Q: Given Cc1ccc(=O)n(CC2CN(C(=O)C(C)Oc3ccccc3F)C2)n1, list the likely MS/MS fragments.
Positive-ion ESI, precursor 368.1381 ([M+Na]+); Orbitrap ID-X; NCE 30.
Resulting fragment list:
strong (>30%): 257.113 368.138 [C18H20FN3NaO3+]
medium (5-30%): 173.068 [C8H10N2NaO+] 202.095 [C9H13N3NaO+] 256.105 [C12H15N3NaO2+]
